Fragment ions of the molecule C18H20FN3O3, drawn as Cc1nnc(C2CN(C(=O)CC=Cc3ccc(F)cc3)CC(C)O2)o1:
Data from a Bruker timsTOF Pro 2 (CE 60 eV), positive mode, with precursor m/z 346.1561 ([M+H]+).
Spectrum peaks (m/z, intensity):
Small: 83.0294
Medium: 72.0819 [C4H10N+] 85.0405 [C3H5N2O+] 100.0763 [C5H10NO+] 145.0453 [C10H6F+]
Large: 109.0453 [C7H6F+] 115.0548 [C9H7+] 133.0454 [C9H6F+] 135.0610 [C9H8F+]
